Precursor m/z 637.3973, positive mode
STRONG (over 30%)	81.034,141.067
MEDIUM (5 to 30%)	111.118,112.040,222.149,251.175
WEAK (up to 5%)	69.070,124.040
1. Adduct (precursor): [2M+H]+
2. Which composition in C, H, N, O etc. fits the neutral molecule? C18H26N2O3
3. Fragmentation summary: 251.175 C14H23N2O2+; 222.149 C13H20NO2+; 141.067 C6H9N2O2+; 112.040 C5H6NO2+; 81.034 C5H5O+
4. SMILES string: O=C(NC1CCCCCCC1)C1CC(=O)N(Cc2ccco2)C1
5. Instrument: Bruker timsTOF Pro 2
6. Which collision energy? 60 eV
7. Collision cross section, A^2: 257.9
